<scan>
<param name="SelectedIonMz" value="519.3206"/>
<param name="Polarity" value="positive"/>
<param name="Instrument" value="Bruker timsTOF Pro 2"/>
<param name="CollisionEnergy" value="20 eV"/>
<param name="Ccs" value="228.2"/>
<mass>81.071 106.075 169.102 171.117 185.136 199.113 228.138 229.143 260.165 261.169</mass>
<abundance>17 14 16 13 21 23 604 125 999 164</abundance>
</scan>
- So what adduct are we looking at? [2M+H]+
- From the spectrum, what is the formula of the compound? C16H21NO2
- Elucidated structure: COCc1cccc(CNC(=O)CC2C=CCC2)c1
